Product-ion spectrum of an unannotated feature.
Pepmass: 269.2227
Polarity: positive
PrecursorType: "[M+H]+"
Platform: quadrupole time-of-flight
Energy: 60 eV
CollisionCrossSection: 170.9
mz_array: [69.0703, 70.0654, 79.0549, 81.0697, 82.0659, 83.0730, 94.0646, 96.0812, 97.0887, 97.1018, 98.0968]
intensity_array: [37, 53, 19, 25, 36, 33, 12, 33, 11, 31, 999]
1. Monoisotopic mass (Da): 268.2151
2. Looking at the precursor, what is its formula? C15H29N2O2+
3. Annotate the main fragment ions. 98.0968 C6H12N+, 70.0654 C4H8N+, 69.0703 C5H9+
4. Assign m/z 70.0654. C4H8N+
5. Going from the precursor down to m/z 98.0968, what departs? C9H17NO2
6. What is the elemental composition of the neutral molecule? C15H28N2O2
7. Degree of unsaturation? 3
8. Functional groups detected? amide, primary amine, piperidine
9. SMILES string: CC1CCCC(OCC(=O)N2CCC(N)CC2C)C1
